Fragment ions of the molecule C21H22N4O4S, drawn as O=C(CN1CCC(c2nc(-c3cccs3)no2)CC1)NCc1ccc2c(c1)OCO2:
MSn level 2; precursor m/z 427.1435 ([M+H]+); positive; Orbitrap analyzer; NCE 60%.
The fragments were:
          mz    rel. int.
      79.054            4
      96.080            4
      97.088            3
     124.075            2
     135.044          100
     137.017           28
     205.043            6
     248.085            7
